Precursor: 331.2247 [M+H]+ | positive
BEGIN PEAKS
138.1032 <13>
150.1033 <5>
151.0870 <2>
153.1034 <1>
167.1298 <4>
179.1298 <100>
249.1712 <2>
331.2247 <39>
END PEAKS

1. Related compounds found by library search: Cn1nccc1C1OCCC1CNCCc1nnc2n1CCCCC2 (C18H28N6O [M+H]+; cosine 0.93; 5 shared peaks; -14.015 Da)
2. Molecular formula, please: C17H26N6O
3. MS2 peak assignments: 179.1298 C9H15N4+, 150.1033 C8H12N3+, 138.1032 C7H12N3+
4. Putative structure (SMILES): Cn1nccc1C1OCCC1CNCc1nnc2n1CCCCC2
5. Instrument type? Bruker timsTOF Pro 2
6. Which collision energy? 20 eV
7. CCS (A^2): 177.6
